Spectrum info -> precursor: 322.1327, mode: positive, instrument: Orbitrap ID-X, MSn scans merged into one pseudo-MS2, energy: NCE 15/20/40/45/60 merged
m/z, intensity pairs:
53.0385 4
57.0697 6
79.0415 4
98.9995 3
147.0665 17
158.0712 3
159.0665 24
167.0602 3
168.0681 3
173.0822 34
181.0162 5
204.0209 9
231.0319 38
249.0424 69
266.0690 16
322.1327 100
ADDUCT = [M+H]+
PRECURSOR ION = C14H20N5O2S+
FRAGMENTS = 173.0822 C9H9N4+, 159.0665 C8H7N4+, 147.0665 C7H7N4+, 57.0697 C4H9+, 53.0385 C4H5+
DIAGNOSTIC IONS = 57.0697 = butyl cation
FORMULA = C14H19N5O2S
RDBE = 8
SMILES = CN(CC1CN(c2ccc3nccn3n2)C1)S(=O)(=O)C1CC1
